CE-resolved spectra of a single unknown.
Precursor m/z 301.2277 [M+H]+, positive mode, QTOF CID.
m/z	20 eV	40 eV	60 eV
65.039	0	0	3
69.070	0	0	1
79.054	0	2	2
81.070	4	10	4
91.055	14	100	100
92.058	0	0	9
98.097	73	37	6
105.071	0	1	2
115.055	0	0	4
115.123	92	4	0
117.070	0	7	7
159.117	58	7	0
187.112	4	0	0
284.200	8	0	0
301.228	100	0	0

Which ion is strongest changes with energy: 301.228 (C19H29N2O+) at the low end, 91.055 (C7H7+) at the high end.
Fragments: 159.117 C12H15+; 115.123 C6H15N2+; 98.097 C6H12N+; 91.055 C7H7+; 81.070 C6H9+
Formula: C19H28N2O
Name: 2-methyl-1-(4-phenylcyclohexanecarbonyl)piperidin-4-amine
Smiles: CC1CC(N)CCN1C(=O)C1CCC(c2ccccc2)CC1
